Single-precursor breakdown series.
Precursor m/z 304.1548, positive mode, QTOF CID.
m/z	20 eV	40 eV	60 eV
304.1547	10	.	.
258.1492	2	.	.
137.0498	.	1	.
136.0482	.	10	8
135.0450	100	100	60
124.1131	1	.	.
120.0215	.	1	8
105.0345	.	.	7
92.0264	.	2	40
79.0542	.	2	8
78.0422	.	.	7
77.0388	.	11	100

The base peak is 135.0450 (C8H7O2+) when the collision energy is low and 77.0388 (C6H5+) when it is high.
1. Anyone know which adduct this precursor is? [M+H]+
2. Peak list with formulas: 135.0450 C8H7O2+; 92.0264 C6H4O+; 77.0388 C6H5+
3. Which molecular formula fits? C17H21NO4
4. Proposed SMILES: COc1ccccc1C(=O)N1C(C(=O)O)CC2CCCCC21
